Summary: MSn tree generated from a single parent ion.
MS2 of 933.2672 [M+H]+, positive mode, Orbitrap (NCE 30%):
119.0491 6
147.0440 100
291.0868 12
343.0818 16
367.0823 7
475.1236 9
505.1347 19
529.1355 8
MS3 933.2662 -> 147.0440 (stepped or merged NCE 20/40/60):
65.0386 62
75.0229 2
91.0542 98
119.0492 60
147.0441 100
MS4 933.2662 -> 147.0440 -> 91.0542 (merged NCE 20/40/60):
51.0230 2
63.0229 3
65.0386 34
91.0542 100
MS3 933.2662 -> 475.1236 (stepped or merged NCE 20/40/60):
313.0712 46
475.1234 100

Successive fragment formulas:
C43H49O23+ -(C34H42O21)-> C9H7O2+ -(C2O2)-> C7H7+
Composition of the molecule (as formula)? C43H48O23. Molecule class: Flavonoids / Flavonoid glycosides. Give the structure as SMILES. COc1cc(-c2cc(=O)c3c(O)c(C4OC(CO)C(O)C(OC5OC(CO)C(O)C(O)C5OC5OC(CO)C(O)C(O)C5O)C4OC(=O)C=Cc4ccc(O)cc4)c(O)cc3o2)ccc1O.
